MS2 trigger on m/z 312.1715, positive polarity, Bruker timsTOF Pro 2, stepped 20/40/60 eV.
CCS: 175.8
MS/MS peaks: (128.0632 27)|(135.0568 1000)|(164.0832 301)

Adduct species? [M+H]+. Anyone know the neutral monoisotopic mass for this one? 311.1634. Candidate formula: C18H21N3O2. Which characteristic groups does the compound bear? amide; benzene ring; pyrazole. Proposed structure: O=C(NCC1CCOC1c1ccccc1)c1n[nH]c2c1CCC2. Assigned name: N-{[(2R,3S)-2-phenyloxolan-3-yl]methyl}-1H,4H,5H,6H-cyclopenta[c]pyrazole-3-carboxamide.
